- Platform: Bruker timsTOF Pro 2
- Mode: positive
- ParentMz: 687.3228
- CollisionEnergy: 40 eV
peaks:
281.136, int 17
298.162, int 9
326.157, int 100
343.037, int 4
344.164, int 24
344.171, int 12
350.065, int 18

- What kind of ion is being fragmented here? [2M+H]+
- Neutral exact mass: 343.1584
- Assigned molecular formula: C20H22FNO3
